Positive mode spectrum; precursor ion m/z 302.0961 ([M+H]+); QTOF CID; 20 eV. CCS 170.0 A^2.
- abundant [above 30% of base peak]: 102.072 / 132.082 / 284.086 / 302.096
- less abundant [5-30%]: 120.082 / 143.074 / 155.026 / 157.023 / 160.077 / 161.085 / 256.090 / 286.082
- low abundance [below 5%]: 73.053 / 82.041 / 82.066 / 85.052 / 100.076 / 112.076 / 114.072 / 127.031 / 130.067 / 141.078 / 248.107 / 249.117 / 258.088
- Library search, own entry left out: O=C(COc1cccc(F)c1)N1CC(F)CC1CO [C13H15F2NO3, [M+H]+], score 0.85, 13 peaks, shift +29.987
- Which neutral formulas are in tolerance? C14H17ClFNO3 (+2.4 ppm), C13H20NO3PS (-4.4 ppm), C12H13F2N3O4 (+4.7 ppm), C7H14ClF2N7O2 (+7.5 ppm), C13H14F3N3S (+9.2 ppm); 44 CHNOPSFCl formulas within 10 ppm
- Which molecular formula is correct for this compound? C14H17ClFNO3
- For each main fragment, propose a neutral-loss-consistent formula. 284.086 C14H16ClFNO2+, 256.090 C13H16ClFNO+, 161.085 C7H12FNO2+, 155.026 C8H8ClO+, 143.074 C7H10FNO+, 132.082 C6H11FNO+, 120.082 C5H11FNO+, 102.072 C5H9FN+
- Canonical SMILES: Cc1cc(OCC(=O)N2CC(F)CC2CO)ccc1Cl
